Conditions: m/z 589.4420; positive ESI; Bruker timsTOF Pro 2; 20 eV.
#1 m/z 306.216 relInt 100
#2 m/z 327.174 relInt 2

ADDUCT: [2M+Na]+
FORMULA: C15H29N3O2
FRAGMENTS: 306.216 C15H29N3NaO2+
